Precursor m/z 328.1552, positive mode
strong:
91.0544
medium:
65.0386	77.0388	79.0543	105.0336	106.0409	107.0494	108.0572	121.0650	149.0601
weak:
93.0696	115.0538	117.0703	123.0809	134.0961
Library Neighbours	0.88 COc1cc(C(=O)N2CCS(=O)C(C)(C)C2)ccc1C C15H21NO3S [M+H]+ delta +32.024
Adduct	[M+H]+
Neutral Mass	327.1471
Formula	C19H21NO4
Precursor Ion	C19H22NO4+
Smiles	CCC(NC(=O)c1ccc(C)c(OC)c1)(C(=O)O)c1ccccc1
Name	2-[(3-methoxy-4-methylphenyl)formamido]-2-phenylbutanoic acid
Instrument	Bruker timsTOF Pro 2
Collision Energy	60 eV
Ccs	177.7
